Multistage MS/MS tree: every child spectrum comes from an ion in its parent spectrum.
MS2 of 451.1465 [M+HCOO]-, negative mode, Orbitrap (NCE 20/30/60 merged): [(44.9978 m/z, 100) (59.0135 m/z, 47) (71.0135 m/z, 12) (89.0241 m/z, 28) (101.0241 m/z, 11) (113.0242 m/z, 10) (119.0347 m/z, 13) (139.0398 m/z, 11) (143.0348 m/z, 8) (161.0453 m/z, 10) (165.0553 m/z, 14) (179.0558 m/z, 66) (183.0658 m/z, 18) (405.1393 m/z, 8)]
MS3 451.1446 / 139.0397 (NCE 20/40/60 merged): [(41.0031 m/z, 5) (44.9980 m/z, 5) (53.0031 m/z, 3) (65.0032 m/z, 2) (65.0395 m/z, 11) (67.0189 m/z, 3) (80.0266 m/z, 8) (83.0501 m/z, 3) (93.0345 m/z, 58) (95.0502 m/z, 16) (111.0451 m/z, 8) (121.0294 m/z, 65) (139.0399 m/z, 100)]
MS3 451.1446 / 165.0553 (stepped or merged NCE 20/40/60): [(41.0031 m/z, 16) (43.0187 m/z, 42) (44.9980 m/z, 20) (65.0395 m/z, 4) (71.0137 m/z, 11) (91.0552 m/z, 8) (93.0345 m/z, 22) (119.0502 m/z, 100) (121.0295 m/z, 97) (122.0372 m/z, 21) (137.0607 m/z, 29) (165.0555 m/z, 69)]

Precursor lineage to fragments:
C18H27O13-, minus C11H20O10 gives C7H7O3-
C18H27O13-, minus C9H18O10 gives C9H9O3-
1. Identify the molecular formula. C17H26O11
2. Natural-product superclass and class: Terpenoids; Monoterpenoids
3. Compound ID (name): 8-O-Acetylharpagide
4. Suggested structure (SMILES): CC(=O)OC1(C)CC(O)C2(O)C=COC(OC3OC(CO)C(O)C(O)C3O)C12
